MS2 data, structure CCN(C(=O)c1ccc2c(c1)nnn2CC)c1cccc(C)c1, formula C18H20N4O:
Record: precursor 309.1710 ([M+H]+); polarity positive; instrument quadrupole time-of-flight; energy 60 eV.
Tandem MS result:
strong (>30%): 119.048 [C8H7O+]
medium (5-30%): 90.034 118.029 91.042 91.054 [C7H7+] 106.065 [C7H8N+] 147.079 [C10H11O+] 146.036 [C7H4N3O+]
weak (<5%): 118.040 [C6H4N3+] 181.079 195.092
Collision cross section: 176.6
